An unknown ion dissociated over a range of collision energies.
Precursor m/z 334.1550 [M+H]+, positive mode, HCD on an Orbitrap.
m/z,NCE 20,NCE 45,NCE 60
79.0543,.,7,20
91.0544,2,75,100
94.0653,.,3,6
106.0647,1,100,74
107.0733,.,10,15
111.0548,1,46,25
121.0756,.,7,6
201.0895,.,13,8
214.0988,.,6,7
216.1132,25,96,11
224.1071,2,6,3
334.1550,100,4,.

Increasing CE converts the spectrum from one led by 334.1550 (C20H20N3O2+) to one led by 91.0544 (C7H7+).
Can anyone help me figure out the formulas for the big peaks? 216.1132 C12H14N3O+; 201.0895 C11H11N3O+; 111.0548 C5H7N2O+; 107.0733 C7H9N+; 106.0647 C7H8N+; 91.0544 C7H7+; 79.0543 C6H7+
What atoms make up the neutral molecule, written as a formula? C20H19N3O2
Any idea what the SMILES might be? Cc1ccc(Oc2ccc(N(C)C(=O)Cc3ccccc3)cc2)nn1
